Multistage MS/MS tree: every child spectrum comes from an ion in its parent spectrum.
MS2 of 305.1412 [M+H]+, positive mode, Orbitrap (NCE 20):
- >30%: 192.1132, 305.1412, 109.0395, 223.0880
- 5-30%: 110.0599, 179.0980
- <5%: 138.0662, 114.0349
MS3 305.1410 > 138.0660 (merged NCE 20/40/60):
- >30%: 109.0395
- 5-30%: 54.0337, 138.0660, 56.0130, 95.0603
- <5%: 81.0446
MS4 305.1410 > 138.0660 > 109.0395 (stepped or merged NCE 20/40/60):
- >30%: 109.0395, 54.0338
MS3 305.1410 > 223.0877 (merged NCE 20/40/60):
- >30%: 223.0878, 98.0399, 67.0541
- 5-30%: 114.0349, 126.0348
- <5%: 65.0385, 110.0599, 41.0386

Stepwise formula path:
C15H18FN4O2+ -(C9H10FNO)-> C6H8N3O+ -(CH3N)-> C5H5N2O+
C15H18FN4O2+ -(C4H6N2)-> C11H12FN2O2+
FORMULA: C15H17FN4O2
SMILES: Cn1nccc1C(=O)N1CCC(COc2ccc(F)cn2)C1
